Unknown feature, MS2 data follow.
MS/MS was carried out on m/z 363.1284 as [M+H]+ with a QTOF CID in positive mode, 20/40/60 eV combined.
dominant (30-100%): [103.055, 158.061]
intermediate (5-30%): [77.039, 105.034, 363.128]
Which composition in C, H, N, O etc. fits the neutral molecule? C20H18N4OS
Give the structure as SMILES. Cc1nnc(SCc2ncc(-c3ccccc3)o2)n1Cc1ccccc1
Chemical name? 4-benzyl-3-methyl-5-{[(5-phenyl-1,3-oxazol-2-yl)methyl]sulfanyl}-4H-1,2,4-triazole
